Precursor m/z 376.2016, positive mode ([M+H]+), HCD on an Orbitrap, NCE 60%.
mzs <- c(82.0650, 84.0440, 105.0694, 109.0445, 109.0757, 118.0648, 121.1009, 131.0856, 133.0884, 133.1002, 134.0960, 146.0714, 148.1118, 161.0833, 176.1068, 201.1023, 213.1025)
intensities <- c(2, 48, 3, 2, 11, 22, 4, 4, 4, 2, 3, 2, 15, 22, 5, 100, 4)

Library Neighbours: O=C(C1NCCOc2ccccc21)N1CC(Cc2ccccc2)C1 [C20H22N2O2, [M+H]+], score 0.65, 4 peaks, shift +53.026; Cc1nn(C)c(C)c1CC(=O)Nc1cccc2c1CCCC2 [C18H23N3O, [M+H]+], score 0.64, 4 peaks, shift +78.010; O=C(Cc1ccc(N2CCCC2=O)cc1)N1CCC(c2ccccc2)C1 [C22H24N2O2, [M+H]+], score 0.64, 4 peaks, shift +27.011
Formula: C23H25N3O2
Fragments: 213.1025 C13H13N2O+; 201.1023 C12H13N2O+; 176.1068 C11H14NO+; 161.0833 C10H11NO+; 148.1118 C10H14N+; 121.1009 C9H13+; 118.0648 C8H8N+; 109.0757 C6H9N2+
Smiles: Cc1ccc(-c2nc(C)cc(OCC(=O)Nc3c(C)cc(C)cc3C)n2)cc1
